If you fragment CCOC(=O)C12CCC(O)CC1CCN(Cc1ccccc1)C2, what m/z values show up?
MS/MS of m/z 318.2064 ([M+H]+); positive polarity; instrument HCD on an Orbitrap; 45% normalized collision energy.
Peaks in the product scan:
dominant [over 30%]: 91.0538 [C7H7+],244.1690 [C16H22NO+]
intermediate [5 to 30%]: 226.1586 [C16H20N+],318.2061 [C19H28NO3+]
minor [up to 5%]: 120.0801 [C8H10N+],134.0959 [C9H12N+],153.0908 [C9H13O2+],272.1639 [C17H22NO2+]
